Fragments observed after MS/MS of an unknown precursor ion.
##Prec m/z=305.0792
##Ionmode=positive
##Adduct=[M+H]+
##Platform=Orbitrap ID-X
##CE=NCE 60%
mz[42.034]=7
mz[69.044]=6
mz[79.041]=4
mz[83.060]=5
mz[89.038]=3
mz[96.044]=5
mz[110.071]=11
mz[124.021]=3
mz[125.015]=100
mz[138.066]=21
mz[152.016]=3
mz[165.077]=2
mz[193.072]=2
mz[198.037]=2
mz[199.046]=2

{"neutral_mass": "304.0727", "precursor_ion": "C14H14ClN4O2+", "fragments": "125.015 C7H6Cl+, 89.038 C7H5+", "diagnostic_ions": "125.015 = chlorobenzyl", "formula": "C14H13ClN4O2", "rdbe": "10", "groups": "benzene ring, imidazole, pyrimidine, aryl chloride", "name": "1-[(2-chlorophenyl)methyl]-3,7-dimethylpurine-2,6-dione", "smiles": "Cn1cnc2c1c(=O)n(Cc1ccccc1Cl)c(=O)n2C"}
